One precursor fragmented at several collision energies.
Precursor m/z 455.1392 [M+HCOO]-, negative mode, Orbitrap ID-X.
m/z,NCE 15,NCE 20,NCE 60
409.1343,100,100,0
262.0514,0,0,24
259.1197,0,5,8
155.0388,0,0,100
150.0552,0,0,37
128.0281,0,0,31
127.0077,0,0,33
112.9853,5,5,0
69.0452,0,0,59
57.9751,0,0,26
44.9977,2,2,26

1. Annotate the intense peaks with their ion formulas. 409.1343 C21H21N4O3S-
2. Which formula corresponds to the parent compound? C21H22N4O3S
3. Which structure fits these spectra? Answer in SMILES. CCn1c(CNC(=O)c2ccc(OC)cc2)nnc1SCC(=O)c1ccccc1
